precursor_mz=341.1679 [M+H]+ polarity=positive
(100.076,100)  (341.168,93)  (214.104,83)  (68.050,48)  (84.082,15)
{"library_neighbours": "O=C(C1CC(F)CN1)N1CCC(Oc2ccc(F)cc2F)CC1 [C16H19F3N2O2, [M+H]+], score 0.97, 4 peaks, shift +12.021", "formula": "C17H22F2N2O3", "fragments": "214.104 C11H14F2NO+; 100.076 C5H10NO+; 84.082 C5H10N+; 68.050 C4H6N+", "diagnostic_ions": "84.082 = tetrahydropyridinium (piperidine type)", "smiles": "C1CN(C(=O)C2CC(OC)CN2)CCC1Oc1ccc(F)cc1F", "instrument": "Bruker timsTOF Pro 2", "collision_energy": "stepped 20/40/60 eV", "ccs": "178.6"}
